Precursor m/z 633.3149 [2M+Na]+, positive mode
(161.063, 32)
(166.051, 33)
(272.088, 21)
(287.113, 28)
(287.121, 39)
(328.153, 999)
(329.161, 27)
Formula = C17H23NO4
Rdbe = 7
Smiles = C=CCOc1ccccc1C(=O)N1CCC(CO)(OC)CC1
Instrument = Bruker timsTOF Pro 2
Collision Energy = 20/40/60 eV combined
Ccs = 253.8
